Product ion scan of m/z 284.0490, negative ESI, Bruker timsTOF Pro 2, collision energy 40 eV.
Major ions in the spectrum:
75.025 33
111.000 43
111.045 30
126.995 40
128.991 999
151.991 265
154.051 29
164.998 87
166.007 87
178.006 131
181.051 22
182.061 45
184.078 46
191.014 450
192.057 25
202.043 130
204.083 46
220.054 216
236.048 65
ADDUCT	[M-H]-
FORMULA	C13H13ClFNO3
RDBE	7
GROUPS	carboxylic acid; amide; benzene ring; aryl fluoride; aryl chloride
SMILES	O=C(NC1(C(=O)O)CCCC1)c1cc(Cl)ccc1F
